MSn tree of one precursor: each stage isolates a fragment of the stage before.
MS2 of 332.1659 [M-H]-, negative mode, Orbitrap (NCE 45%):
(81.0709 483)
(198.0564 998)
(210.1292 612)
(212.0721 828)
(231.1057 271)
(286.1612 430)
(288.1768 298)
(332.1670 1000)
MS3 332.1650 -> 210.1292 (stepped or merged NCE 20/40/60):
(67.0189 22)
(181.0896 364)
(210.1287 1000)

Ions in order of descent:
C22H22NO2- -(C7H6O2)-> C15H16N-
Formula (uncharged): C22H23NO2. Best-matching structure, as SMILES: CCCCc1c(O)cc(-c2ccccc2)n(Cc2ccccc2)c1=O.
